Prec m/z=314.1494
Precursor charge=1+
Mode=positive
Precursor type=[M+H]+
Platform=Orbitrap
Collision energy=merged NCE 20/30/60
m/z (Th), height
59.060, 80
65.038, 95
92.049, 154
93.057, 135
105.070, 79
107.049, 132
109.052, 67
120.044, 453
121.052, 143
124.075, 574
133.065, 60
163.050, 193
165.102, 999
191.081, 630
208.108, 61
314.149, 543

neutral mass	313.1426
fragments	191.081 C10H11N2O2+, 165.102 C9H13N2O+, 163.050 C8H7N2O2+, 124.075 C7H10NO+, 121.052 C7H7NO+, 120.044 C7H6NO+, 93.057 C6H7N+, 92.049 C6H6N+
formula	C17H19N3O3
smiles	CCOc1ccccc1C=NNC(=O)Nc1ccc(OC)cc1
name	(2E)-2-(2-ethoxybenzylidene)-N-(4-methoxyphenyl)hydrazinecarboxamide
